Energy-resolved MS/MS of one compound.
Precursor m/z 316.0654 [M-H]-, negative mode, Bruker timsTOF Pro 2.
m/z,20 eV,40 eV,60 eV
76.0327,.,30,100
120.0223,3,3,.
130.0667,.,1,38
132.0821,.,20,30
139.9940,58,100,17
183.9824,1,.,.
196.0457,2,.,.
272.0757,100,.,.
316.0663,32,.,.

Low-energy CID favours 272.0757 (C15H14NO2S-), whereas high-energy CID favours 76.0327 (C6H4-).
fragments	272.0757 C15H14NO2S-; 139.9940 C6H4O2S-; 132.0821 C9H10N-; 130.0667 C9H8N-; 76.0327 C6H4-
formula	C16H15NO4S
smiles	CC1CN(S(=O)(=O)c2ccc(C(=O)O)cc2)c2ccccc21
